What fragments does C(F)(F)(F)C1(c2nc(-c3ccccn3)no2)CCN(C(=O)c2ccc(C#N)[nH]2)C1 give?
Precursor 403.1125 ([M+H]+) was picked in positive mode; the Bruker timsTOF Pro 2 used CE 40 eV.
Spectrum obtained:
78.0339;0.04 "C5H4N+",
98.0402;0.02,
119.0249;0.06,
120.0565;0.02,
126.0354;0.06,
132.0559;0.07 "C7H6N3+",
146.0416;0.16 "C6H6F2NO+",
208.0686;0.06 "C10H8F2N3+",
236.0635;0.08 "C11H8F2N3O+",
245.0840;0.65,
256.0697;0.03 "C11H9F3N3O+",
265.0901;1.00,
285.0963;0.13 "C12H12F3N4O+"
CCS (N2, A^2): 182.4
